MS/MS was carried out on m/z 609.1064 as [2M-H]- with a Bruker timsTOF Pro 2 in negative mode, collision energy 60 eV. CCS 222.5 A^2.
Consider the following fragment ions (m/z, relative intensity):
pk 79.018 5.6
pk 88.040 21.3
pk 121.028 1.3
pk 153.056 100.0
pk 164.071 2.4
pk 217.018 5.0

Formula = C11H15NO7S
Fragments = 217.018 C8H9O5S-, 153.056 C8H9O3-, 88.040 C3H6NO2-
Rdbe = 5
Smiles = COC(=O)c1c(C)oc(C)c1S(=O)(=O)N(C)CC(=O)O
